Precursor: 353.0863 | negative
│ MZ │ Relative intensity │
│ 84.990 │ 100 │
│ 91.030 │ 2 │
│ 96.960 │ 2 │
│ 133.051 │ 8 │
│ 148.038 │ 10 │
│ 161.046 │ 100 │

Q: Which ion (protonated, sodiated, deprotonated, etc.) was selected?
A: [M-H]-
Q: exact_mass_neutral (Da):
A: 354.0940
Q: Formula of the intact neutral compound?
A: C15H13F3N4O3
Q: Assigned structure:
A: FC(F)(F)Oc1ccccc1C(CO)Nc1ncnc2onc(C)c12
Q: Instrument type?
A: Orbitrap ID-X
Q: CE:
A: NCE 60
